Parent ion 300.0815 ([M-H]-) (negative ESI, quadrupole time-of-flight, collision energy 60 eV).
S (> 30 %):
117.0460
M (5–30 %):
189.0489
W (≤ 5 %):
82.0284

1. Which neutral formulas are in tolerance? C15H15N3O2S (+0.9 ppm), C10H18F2NO5P (-1.0 ppm), C11H18ClF2NO4 (-1.5 ppm), C13H20NO3PS (-4.6 ppm), C7H11F4N7O2 (-7.5 ppm); 45 CHNOPSFCl formulas within 10 ppm
2. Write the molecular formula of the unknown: C15H15N3O2S
3. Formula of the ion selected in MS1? C15H14N3O2S-
4. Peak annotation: 189.0489 C10H9N2S-, 117.0460 C7H5N2-
5. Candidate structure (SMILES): Cc1csc(-c2cccc(NC(=O)C3CCC(=O)N3)c2)n1
6. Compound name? N-[3-(4-methyl-1,3-thiazol-2-yl)phenyl]-5-oxopyrrolidine-2-carboxamide
